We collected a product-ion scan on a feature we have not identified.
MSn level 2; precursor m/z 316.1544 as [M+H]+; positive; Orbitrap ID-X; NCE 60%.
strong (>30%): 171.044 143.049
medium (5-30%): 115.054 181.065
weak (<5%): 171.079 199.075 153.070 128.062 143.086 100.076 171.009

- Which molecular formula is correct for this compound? C18H21NO4
- Translate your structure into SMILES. CCOc1ccc2ccccc2c1C(=O)N1CC(O)CC(O)C1
